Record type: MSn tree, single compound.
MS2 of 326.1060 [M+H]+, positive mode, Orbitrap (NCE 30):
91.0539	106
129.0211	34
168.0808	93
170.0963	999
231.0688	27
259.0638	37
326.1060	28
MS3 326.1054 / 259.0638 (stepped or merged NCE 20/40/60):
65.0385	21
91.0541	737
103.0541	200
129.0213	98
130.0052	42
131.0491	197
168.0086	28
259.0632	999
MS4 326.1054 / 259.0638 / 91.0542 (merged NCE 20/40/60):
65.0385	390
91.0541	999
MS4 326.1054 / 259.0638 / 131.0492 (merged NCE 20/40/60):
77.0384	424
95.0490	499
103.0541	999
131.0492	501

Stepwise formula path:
C18H17ClN3O+, minus C4H5N gives C14H12ClN2O+, minus C7H5ClN2O gives C7H7+
C18H17ClN3O+, minus C4H5N gives C14H12ClN2O+, minus C5H5ClN2 gives C9H7O+
formula: C18H16ClN3O
smiles: O=C(Nc1ccc(Cl)cn1)C(Cc1ccccc1)n1cccc1
